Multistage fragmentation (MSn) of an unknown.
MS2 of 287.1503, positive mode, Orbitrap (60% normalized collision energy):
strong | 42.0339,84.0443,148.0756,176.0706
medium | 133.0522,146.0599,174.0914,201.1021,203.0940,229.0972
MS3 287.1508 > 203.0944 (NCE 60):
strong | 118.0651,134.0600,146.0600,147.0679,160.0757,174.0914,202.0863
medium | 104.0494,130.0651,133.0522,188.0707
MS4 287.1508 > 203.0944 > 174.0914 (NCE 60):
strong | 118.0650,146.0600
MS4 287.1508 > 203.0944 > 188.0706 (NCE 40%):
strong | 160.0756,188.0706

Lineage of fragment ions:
C15H19N4O2+ -(C3H6N3)-> C12H13NO2+ -(CHO)-> C11H12NO+
C15H19N4O2+ -(C3H6N3)-> C12H13NO2+ -(CH3)-> C11H10NO2+
- Determine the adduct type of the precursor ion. [M+H]+
- Neutral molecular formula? C15H18N4O2
- Elucidated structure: COc1ccc2c(c1)CCCCN2C(=O)c1cn(C)nn1
